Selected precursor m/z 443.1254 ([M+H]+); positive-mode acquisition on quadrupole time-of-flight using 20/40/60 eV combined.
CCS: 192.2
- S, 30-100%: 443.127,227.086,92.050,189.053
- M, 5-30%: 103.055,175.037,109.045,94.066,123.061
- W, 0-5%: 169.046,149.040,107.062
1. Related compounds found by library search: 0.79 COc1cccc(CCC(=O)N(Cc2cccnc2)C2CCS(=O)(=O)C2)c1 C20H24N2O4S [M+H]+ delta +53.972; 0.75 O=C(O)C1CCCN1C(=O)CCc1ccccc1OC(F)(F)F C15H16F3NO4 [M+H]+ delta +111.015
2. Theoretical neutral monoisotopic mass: 442.1174
3. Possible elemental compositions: C16H25Cl2FN4O5 (-1.1 ppm), C20H20Cl2N8 (-1.5 ppm), C20H21F3N2O4S (+1.6 ppm), C14H26N4O8S2 (-2.4 ppm), C16H20F5N4O3P (-2.7 ppm); 304 CHNOPSFCl formulas within 10 ppm
4. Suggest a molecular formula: C20H21F3N2O4S
5. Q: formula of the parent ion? C20H22F3N2O4S+
6. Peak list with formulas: 189.053 C9H8F3O+, 175.037 C8H6F3O+, 103.055 C8H7+
7. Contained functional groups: amide; sulfone; benzene ring; pyridine; trifluoromethyl
8. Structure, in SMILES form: FC(F)(F)Oc1ccccc1CCC(=O)N(Cc1cccnc1)C1CCS(=O)(=O)C1
